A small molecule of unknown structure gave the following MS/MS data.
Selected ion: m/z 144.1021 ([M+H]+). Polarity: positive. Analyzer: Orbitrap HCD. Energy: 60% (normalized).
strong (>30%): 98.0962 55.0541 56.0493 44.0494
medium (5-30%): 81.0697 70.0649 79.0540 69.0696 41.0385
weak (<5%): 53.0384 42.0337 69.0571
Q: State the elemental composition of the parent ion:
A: C7H14NO2+
Q: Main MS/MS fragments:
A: 98.0962 C6H12N+, 56.0493 C3H6N+, 55.0541 C4H7+
Q: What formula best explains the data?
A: C7H13NO2
Q: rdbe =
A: 2
Q: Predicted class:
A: Organic acids and derivatives / Carboxylic acids and derivatives
Q: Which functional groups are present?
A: carboxylic acid; secondary amine
Q: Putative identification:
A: azepane-2-carboxylic acid
Q: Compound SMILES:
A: O=C(O)C1CCCCCN1
